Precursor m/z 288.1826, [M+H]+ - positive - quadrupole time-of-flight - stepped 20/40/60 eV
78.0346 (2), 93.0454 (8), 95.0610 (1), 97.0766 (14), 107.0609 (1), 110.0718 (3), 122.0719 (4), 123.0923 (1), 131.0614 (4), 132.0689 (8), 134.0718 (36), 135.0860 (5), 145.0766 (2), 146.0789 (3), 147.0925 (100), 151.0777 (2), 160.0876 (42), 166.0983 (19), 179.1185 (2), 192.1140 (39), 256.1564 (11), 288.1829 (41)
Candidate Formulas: C7H23ClFN9 (+1.5 ppm), C15H21N5O (+2.5 ppm), C14H26ClN3O (-3.9 ppm), C10H21F4N5 (+7.0 ppm); 10 CHNOPSFCl formulas within 10 ppm
Formula: C15H21N5O
Fragments: 192.1140 C10H14N3O+; 160.0876 C9H10N3+; 147.0925 C9H11N2+
Smiles: COC1CC(c2nc(C)c(C)[nH]2)N(c2nccc(C)n2)C1
